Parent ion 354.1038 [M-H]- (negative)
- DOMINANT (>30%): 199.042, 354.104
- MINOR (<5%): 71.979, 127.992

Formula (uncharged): C17H17N5O2S. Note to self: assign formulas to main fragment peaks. 199.042 C7H9N3O2S-. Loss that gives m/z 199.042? C10H7N2. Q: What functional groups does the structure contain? nitrile; thioether; pyridine. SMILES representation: S(Cc1cn2ccccc2c1C#N)c1n[nH]c(=O)n1CC1CCCO1. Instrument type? Bruker timsTOF Pro 2. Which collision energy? 20/40/60 eV combined. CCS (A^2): 188.2.
